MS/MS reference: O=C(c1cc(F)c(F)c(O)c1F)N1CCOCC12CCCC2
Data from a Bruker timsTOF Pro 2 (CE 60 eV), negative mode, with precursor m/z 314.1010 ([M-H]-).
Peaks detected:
S (over 30%): 127.0005, 135.0126, 145.9987, 147.0066
M (5 to 30%): 78.9996, 97.9972, 99.0057, 106.9943, 107.0185, 118.0035, 125.9929, 154.0104
Ion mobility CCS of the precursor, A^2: 169.8
